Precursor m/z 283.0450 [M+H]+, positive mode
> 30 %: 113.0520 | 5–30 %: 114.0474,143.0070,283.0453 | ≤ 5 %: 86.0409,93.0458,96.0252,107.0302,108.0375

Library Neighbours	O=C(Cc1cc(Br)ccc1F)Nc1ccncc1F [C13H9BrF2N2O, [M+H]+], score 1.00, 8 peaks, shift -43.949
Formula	C13H9ClF2N2O
Name	2-(2-chloro-4-fluorophenyl)-N-(3-fluoropyridin-4-yl)acetamide
Smiles	Clc1cc(F)ccc1CC(=O)Nc1ccncc1F
Instrument	Bruker timsTOF Pro 2
Collision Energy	20/40/60 eV combined
Ccs	160.3
